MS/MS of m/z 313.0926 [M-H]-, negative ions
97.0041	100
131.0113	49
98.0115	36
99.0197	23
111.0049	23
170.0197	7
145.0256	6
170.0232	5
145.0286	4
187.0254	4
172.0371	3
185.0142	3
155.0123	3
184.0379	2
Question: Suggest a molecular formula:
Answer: C13H13F3N4O2
Question: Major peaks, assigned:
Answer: 172.0371 C8H5F3N-, 170.0232 C8H3F3N-, 145.0256 C7H4F3-, 131.0113 C6H2F3-, 111.0049 C6HF2-
Question: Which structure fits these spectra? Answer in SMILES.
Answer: Cc1noc(CNC(=O)N(C)Cc2cc(F)c(F)c(F)c2)n1
Question: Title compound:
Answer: 1-methyl-3-[(3-methyl-1,2,4-oxadiazol-5-yl)methyl]-1-[(3,4,5-trifluorophenyl)methyl]urea
Question: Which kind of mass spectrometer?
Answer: Bruker timsTOF Pro 2
Question: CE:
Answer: 40 eV
Question: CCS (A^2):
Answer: 170.6
